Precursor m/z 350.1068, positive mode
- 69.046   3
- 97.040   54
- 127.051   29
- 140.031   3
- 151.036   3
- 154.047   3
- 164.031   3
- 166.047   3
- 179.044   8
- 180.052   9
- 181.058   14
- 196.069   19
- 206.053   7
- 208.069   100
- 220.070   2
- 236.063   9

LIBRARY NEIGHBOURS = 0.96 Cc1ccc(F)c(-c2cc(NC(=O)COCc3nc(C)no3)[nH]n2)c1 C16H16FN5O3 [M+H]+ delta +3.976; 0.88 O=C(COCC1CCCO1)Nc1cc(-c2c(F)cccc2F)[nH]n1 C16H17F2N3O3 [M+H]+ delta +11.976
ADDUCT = [M+H]+
CANDIDATE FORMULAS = C15H13F2N5O3 (+2.5 ppm), C20H16ClN3O (+3.8 ppm), C13H10F3N9 (-4.6 ppm), C9H22Cl2FN7S (-6.7 ppm), C18H20FNOS2 (+7.1 ppm); 81 CHNOPSFCl formulas within 10 ppm
FORMULA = C15H13F2N5O3
FRAGMENTS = 236.063 C11H8F2N3O+, 208.069 C10H8F2N3+, 206.053 C10H6F2N3+, 196.069 C9H8F2N3+, 181.058 C9H7F2N2+, 69.046 C3H5N2+
SMILES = Cc1noc(COCC(=O)Nc2cc(-c3cccc(F)c3F)n[nH]2)n1
INSTRUMENT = Bruker timsTOF Pro 2
COLLISION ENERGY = 40 eV
CCS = 178.6
